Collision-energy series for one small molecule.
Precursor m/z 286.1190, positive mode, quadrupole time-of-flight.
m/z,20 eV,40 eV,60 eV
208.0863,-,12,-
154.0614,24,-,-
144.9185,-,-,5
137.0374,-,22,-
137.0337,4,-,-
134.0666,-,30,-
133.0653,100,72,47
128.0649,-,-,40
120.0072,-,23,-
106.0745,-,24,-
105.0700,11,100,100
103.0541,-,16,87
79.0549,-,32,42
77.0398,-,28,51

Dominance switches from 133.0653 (C9H9O+) to 105.0700 (C8H9+) across the collision energy range.
Adduct	[M+H]+
Fragments	208.0863 C13H10N3+; 154.0614 C6H8N3O2+; 133.0653 C9H9O+; 120.0072 C6H2NO2+; 105.0700 C8H9+; 103.0541 C8H7+; 79.0549 C6H7+; 77.0398 C6H5+
Formula	C15H15N3O3
Smiles	NC(=O)c1cc(C(=O)NC2CCOc3ccccc32)c[nH]1
